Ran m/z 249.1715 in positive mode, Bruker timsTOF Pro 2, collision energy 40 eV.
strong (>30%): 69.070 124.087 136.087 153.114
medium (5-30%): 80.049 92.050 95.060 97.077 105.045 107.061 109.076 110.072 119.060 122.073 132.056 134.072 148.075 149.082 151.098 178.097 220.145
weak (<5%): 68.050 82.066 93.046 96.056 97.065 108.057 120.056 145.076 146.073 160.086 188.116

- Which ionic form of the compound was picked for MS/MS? [M+H]+
- Molecular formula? C13H20N4O
- Can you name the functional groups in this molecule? amide, secondary amine, pyrrolidine, pyrazole
- Write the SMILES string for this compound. CC1CC(C(=O)Nc2cn[nH]c2C2CCNC2)C1
